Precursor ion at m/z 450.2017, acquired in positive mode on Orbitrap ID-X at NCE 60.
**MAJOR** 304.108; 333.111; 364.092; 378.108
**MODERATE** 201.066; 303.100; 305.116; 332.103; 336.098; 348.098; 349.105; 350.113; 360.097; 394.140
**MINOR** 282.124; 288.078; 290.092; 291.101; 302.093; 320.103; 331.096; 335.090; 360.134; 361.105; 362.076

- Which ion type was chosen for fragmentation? [M+H]+
- Calc. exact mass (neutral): 449.1951
- Best-matching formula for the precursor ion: C25H28N3O5+
- Peak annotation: 394.140 C21H20N3O5+, 378.108 C20H16N3O5+, 360.097 C20H14N3O4+
- Looking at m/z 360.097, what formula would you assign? C20H14N3O4+
- What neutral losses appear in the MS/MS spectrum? C4H8 (butene) to 394.140
- Elemental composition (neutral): C25H27N3O5
- What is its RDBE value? 14
- Structural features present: methoxy; benzene ring; pyridine; pyrimidine
- Inferred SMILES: CCCCn1c(-c2cc(OC)c(OC)c(OC)c2)nc2c(c(=O)c3ccccc3n2C)c1=O
